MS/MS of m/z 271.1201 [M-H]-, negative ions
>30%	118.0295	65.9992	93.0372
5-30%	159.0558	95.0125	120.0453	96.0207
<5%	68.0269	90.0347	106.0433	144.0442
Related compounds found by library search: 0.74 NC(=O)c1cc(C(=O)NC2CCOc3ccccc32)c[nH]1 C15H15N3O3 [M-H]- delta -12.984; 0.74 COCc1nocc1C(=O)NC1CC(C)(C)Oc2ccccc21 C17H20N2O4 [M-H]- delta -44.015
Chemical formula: C14H16N4O2
Annotated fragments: 120.0453 C7H6NO-, 118.0295 C7H4NO-, 96.0207 C3H2N3O-
Annotated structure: O=C(NCc1ccccc1OCC1CC1)c1c[nH]nn1
What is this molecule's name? N-{[2-(cyclopropylmethoxy)phenyl]methyl}-1H-1,2,3-triazole-4-carboxamide
MS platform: Bruker timsTOF Pro 2
CE: 60 eV
CCS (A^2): 167.2
